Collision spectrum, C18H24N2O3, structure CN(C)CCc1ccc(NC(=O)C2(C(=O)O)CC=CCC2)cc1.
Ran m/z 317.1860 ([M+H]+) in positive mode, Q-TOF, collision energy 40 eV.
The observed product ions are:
120.082: 100.0 = C8H10N+
105.071: 54.1 = C8H9+
146.061: 53.0 = C9H8NO+
228.139: 51.6 = C15H18NO+
174.092: 41.8 = C11H12NO+
200.071: 28.0 = C12H10NO2+
131.086: 27.9 = C10H11+
79.055: 22.9 = C6H7+
CCS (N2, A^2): 185.0
